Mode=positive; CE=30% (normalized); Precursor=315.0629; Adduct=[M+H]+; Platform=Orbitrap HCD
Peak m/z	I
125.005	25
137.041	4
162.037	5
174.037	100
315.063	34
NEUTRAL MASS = 314.0548
PRECURSOR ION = C16H15N2OS2+
FRAGMENTS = 174.037 C10H8NS+, 162.037 C9H8NS+, 125.005 C6H5OS+
FORMULA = C16H14N2OS2
RDBE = 11
GROUPS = amide, pyridine, thiophene
SMILES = Cc1csc(C(=O)NCc2cccnc2-c2cccs2)c1
